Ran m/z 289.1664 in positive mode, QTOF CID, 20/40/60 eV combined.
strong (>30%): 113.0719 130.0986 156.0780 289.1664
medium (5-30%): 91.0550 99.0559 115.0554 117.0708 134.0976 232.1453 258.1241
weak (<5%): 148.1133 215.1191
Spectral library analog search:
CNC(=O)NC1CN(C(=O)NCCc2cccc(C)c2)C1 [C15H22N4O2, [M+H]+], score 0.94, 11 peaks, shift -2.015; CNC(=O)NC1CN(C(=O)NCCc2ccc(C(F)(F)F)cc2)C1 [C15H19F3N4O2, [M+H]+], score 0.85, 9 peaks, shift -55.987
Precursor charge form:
[M+H]+
Which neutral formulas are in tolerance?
C15H20N4O2 (+1.7 ppm), C15H28OS2 (+3.4 ppm), C14H25ClN2O2 (-4.6 ppm); 15 CHNOPSFCl formulas within 10 ppm
What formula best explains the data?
C15H20N4O2
What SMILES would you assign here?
CNC(=O)NC1CN(C(=O)NC2CC2c2ccccc2)C1
